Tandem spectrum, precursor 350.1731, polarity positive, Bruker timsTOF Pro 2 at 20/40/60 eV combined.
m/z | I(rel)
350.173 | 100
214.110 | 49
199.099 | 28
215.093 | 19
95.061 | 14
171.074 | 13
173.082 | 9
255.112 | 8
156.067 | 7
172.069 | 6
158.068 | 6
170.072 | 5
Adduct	[M+H]+
Precursor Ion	C18H20N7O+
Fragments	255.112 C13H13N5O+; 214.110 C11H12N5+; 95.061 C5H7N2+
Formula	C18H19N7O
Smiles	Cc1cc(C)n(-c2ccc(-c3noc(CCc4cnn(C)c4)n3)cn2)n1
